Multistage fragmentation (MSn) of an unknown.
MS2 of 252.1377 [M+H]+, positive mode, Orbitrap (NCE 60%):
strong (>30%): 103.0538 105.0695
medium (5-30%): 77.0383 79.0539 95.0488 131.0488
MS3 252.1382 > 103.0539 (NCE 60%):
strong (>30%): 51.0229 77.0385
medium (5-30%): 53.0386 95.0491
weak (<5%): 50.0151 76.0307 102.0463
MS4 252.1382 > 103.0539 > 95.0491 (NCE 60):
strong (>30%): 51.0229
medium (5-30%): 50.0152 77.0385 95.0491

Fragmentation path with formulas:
C17H18NO+ -(C9H11NO)-> C8H7+
{"formula": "C17H17NO", "class": "Cinnamic acid amides", "smiles": "O=C(C=Cc1ccccc1)NCCc1ccccc1", "name": "N-Phenethylcinnamamide", "main_family": "Asteraceae"}
